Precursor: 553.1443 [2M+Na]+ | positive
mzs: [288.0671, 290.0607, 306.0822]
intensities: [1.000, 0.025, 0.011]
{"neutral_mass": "265.0773", "formula": "C13H15NO3S", "fragments": "288.0671 C13H15NNaO3S+", "instrument": "Bruker timsTOF Pro 2", "collision_energy": "20 eV", "ccs": "229.5"}
